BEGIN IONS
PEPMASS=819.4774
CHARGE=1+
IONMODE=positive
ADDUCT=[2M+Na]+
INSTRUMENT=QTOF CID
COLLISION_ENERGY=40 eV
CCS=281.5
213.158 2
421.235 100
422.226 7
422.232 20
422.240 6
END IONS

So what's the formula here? C21H30N6O2. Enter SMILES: O(C)c1cc(C)ncc1CNC1CCN(c2nc(C(=O)N(C)C)nc(C)c2C)C1.
